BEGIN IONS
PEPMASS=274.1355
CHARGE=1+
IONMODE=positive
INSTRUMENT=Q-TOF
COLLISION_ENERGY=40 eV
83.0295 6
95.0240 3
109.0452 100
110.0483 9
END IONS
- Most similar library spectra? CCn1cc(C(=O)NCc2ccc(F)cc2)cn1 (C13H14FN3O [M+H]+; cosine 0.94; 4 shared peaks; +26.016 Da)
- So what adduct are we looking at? [M+H]+
- Molecular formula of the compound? C15H16FN3O
- Assign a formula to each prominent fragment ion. 109.0452 C7H6F+
- Key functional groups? amide, benzene ring, pyrazole, aryl fluoride
- Best-matching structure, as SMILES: O=C(c1cc[nH]n1)N(Cc1ccccc1F)C1CCC1
- Any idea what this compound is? N-cyclobutyl-N-[(2-fluorophenyl)methyl]-1H-pyrazole-3-carboxamide
